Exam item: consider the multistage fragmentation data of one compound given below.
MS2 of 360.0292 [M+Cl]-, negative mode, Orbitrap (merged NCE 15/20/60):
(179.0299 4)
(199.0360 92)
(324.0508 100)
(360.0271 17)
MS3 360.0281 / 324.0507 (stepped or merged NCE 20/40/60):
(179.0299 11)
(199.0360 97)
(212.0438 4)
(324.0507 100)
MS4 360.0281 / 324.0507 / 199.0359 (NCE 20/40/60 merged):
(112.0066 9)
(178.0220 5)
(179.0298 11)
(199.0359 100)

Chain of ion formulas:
C15H11Cl2F3N3-, minus ClH gives C15H10ClF3N3-
Formula: C15H11ClF3N3. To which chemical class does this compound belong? Benzimidazoles. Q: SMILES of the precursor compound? Nc1nc2cc(C(F)(F)F)ccc2n1Cc1ccc(Cl)cc1.
